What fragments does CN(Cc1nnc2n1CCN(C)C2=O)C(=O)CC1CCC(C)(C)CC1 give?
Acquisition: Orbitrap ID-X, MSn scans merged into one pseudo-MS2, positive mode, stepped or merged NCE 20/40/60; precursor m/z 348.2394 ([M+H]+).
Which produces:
# m/e,int,Ion
44.0494,28,C2H6N+
54.0338,8,C3H4N+
58.0651,28,C3H8N+
69.0697,41,C5H9+
83.0853,12,C6H11+
128.0817,28,
153.0770,100,C6H9N4O+
348.2393,89,C18H30N5O2+
